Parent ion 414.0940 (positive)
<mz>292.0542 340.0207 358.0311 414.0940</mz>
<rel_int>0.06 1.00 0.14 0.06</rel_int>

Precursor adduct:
[M+H]+
Molecular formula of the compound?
C20H19N3O3S2
Identify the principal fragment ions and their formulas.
358.0311 C16H12N3O3S2+, 340.0207 C16H10N3O2S2+, 292.0542 C16H10N3OS+
Annotation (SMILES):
CC(C)(C)S(=O)(=O)c1cc2c(Nc3ccc4scnc4c3)ccnc2cc1O
Which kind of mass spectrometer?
Orbitrap ID-X
Collision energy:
NCE 30
